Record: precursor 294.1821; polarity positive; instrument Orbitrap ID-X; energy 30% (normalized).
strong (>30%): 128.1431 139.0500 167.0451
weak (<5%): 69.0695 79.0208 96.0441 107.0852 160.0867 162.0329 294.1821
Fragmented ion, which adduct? [M+H]+. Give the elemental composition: C15H23N3O3. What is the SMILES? Cc1[nH]c(=O)[nH]c(=O)c1CC(=O)N1CC(C)CCCC1C.
